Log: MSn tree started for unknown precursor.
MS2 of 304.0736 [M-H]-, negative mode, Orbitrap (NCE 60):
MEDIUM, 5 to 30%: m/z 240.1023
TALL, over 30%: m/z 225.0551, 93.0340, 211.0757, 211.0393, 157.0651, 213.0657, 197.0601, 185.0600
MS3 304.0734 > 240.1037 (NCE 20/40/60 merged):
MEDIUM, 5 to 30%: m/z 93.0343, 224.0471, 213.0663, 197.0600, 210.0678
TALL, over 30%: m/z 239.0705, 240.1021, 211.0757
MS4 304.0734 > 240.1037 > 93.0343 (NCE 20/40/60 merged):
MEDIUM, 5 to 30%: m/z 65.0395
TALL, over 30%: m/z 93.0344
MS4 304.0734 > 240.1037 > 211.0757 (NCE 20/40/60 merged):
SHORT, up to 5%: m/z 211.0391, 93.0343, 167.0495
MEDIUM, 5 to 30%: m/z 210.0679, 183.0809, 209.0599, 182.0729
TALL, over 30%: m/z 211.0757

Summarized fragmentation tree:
C16H15ClNO3- -(CHClO)-> C15H14NO2- -(C9H9NO)-> C6H5O-
C16H15ClNO3- -(CHClO)-> C15H14NO2- -(CH3N)-> C14H11O2-
Which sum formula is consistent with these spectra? C16H16ClNO3. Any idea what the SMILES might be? Oc1ccc(C2CNCCc3c2cc(O)c(O)c3Cl)cc1. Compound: fenoldopam.
